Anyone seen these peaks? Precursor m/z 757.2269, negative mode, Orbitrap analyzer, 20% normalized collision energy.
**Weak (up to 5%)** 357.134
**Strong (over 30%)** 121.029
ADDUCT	[M+Cl]-
FORMULA	C38H42O14
FRAGMENTS	121.029 C7H5O2-
CLASS	Organic acids and derivatives / Carboxylic acids and derivatives
NP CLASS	Terpenoids / Diterpenoids / Jatrophane diterpenoids
SMILES	C=C1C(OC(=O)c2ccccc2)C(O)C(=O)C(C)(C)C2OC2C(C)C(=O)C2(OC(C)=O)C(C1OC(=O)c1ccccc1)C(OC(C)=O)C(C)(O)C2O
NAME	Kansuinine B
MAIN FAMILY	Euphorbiaceae
